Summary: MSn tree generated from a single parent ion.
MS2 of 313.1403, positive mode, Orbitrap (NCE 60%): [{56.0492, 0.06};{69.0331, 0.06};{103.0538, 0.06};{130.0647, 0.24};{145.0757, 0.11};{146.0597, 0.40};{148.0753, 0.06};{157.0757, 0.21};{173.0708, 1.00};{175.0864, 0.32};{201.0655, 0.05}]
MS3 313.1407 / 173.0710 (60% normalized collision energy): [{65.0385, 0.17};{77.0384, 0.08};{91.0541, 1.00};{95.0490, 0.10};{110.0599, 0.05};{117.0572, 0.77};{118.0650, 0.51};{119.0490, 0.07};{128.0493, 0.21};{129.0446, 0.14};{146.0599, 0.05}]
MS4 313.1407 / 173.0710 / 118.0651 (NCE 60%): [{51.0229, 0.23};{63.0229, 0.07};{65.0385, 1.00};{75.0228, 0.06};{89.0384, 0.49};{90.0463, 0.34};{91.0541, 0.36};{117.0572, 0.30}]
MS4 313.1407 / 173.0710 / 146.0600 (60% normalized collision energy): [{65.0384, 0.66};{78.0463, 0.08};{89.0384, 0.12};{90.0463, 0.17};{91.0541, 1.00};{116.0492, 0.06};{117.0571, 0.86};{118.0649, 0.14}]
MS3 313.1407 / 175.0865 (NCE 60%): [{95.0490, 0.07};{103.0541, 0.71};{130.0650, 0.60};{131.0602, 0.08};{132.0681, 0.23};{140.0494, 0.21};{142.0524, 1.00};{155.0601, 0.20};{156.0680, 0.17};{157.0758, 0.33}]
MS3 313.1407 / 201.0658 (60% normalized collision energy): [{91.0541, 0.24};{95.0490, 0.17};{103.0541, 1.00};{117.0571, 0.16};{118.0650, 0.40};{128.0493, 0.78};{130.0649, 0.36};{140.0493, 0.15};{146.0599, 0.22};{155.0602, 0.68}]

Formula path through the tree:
C15H17N6O2+, minus C5H8N4O gives C10H9N2O+, minus C2HNO gives C8H8N+
C15H17N6O2+, minus C5H8N4O gives C10H9N2O+, minus CHN gives C9H8NO+
C15H17N6O2+, minus C5H6N4O gives C10H11N2O+
C15H17N6O2+, minus C4H8N4 gives C11H9N2O2+
1. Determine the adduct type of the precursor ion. [M+H]+
2. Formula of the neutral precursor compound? C15H16N6O2
3. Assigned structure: Cc1cc(=O)[nH]c2cc(NC(=O)CCCn3cnnn3)ccc12
